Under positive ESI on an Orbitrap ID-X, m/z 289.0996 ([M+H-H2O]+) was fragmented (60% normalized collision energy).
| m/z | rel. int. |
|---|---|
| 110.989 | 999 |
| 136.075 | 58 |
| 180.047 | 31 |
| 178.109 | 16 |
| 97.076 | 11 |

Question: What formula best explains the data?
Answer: C15H18N2O3S
Question: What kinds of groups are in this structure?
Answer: amide; alcohol; tertiary amine; piperazine; furan; thiophene
Question: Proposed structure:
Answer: O=C(c1cccs1)N1CCN(CC(O)c2ccco2)CC1
